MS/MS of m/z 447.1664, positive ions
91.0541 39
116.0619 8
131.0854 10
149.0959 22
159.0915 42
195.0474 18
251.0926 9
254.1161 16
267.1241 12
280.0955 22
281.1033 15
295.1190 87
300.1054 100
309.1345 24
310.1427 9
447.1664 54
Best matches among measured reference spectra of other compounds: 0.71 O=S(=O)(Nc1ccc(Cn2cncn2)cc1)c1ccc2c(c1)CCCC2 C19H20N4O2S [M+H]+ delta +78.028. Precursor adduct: [M+H]+. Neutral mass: 446.1590. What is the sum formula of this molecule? C24H22N4O5. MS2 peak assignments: 309.1345 C17H17N4O2+; 295.1190 C16H15N4O2+; 280.0955 C17H14NO3+; 254.1161 C16H16NO2+; 91.0541 C7H7+. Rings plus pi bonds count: 16. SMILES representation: COc1ccc2nc(-c3ccc(C)c(NC(=O)C(C)Oc4ccc5c(c4)OCO5)c3)cn2n1. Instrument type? Orbitrap ID-X, MSn scans merged into one pseudo-MS2. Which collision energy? NCE 20/40/45/60 merged.
